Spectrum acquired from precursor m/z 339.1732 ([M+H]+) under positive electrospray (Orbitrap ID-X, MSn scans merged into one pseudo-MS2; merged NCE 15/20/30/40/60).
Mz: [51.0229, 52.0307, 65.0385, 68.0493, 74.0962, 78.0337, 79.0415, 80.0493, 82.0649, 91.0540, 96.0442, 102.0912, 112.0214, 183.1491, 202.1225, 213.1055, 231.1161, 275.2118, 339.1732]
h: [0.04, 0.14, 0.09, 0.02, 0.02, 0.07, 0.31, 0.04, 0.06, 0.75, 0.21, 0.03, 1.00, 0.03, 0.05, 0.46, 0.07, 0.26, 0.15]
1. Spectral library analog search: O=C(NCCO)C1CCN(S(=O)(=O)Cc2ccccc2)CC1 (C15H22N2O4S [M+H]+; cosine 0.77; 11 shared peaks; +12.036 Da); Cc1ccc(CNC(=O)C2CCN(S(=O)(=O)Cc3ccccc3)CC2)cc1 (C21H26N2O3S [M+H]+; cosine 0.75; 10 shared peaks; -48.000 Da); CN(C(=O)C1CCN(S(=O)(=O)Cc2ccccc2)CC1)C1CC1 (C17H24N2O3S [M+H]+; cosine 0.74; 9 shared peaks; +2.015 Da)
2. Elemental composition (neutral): C17H26N2O3S
3. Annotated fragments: 213.1055 C10H17N2OS+, 112.0214 C5H6NS+, 96.0442 C5H6NO+, 91.0540 C7H7+, 79.0415 C5H5N+, 78.0337 C5H4N+, 65.0385 C5H5+, 52.0307 C4H4+
4. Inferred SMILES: CCN(CC)C(=O)C1CCN(S(=O)(=O)Cc2ccccc2)CC1
